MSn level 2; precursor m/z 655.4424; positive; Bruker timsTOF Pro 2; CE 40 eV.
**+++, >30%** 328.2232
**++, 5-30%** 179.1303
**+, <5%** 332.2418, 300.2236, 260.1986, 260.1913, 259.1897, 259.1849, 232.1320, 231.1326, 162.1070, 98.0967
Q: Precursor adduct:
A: [2M+H]+
Q: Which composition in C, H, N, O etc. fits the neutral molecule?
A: C17H25N7
Q: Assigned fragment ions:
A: 328.2232 C17H26N7+; 259.1897 C15H23N4+; 179.1303 C9H15N4+; 98.0967 C6H12N+
Q: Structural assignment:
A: c1cn(CC2CCCCN2Cc2nnc(C3CC3)n2C2CC2)nn1
